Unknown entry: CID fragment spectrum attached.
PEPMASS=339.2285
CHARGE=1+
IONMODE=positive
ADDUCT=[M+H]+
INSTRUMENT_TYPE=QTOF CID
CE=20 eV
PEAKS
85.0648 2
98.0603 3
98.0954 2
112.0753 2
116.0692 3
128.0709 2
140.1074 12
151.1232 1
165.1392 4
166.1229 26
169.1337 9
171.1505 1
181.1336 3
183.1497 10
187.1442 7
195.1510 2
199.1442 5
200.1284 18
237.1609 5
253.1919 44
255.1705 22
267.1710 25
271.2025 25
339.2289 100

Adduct [M+H]+ -> M = 339.2285 - 1.0073 = 338.2212 Da
How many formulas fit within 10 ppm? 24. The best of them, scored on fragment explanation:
C11H30N8O2S -0.1 ppm, 54%
C18H30N2O4 +2.0 ppm, 96%
C12H31N6O3P +5.0 ppm, 73%
C11H27FN8O3 +6.5 ppm, 72%
C14H26N8O2 +9.9 ppm, 58%
Fragment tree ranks C18H30N2O4 first (+2.0 ppm, RDBE 5).
Assigned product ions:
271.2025 C14H27N2O3+, loss of C4H4O
267.1710 C14H23N2O3+, loss of C4H8O
255.1705 C13H23N2O3+, loss of C5H8O
253.1919 C14H25N2O2+, loss of C4H6O2
166.1229 C10H16NO+, loss of C8H15NO3
Formula C18H30N2O4 - structure CC1(C)CN(C(=O)C2CC2)CCN1C(=O)CCOC1CCOCC1.
